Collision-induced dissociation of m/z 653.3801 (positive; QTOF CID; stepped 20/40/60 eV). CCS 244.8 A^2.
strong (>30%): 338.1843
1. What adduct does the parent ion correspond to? [2M+Na]+
2. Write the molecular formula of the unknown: C18H25N3O2
3. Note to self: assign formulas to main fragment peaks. 338.1843 C18H25N3NaO2+
